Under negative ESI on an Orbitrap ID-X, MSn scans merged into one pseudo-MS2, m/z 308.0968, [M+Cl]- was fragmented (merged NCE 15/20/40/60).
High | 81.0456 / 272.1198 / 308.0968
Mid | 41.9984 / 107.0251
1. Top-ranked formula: C15H16FN3O
2. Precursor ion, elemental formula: C15H16ClFN3O-
3. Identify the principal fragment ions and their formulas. 272.1198 C15H15FN3O-, 107.0251 C5H3N2O-, 81.0456 C4H5N2-, 41.9984 CNO-
4. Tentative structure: CC1(c2ccc(F)cc2)CC1NC(=O)Cc1ccn[nH]1
